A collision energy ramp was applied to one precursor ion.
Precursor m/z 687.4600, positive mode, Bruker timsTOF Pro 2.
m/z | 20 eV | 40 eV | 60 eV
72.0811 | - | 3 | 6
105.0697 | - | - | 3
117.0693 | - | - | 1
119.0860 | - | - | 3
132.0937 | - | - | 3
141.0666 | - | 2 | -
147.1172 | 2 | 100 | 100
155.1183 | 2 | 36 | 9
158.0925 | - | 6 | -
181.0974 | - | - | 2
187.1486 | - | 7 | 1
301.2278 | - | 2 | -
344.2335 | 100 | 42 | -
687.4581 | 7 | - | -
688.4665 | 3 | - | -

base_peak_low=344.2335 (C20H30N3O2+); base_peak_high=147.1172 (C11H15+)
Q: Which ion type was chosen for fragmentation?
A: [2M+H]+
Q: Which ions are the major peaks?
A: 344.2335 C20H30N3O2+, 155.1183 C8H15N2O+, 147.1172 C11H15+
Q: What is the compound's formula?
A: C20H29N3O2
Q: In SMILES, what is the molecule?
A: CC(C)(C)c1ccc(CNC(=O)NCC2CC(=O)N(C3CC3)C2)cc1
